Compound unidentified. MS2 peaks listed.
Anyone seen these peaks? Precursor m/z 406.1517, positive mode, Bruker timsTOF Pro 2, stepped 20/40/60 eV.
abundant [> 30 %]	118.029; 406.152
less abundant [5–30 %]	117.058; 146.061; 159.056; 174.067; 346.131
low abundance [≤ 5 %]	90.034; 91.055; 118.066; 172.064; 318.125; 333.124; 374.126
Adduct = [M+H]+
Formula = C21H19N5O4
Smiles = CCn1nnc2cc(C(=O)Nc3ccc(OCC(=O)OC)c4ncccc34)ccc21
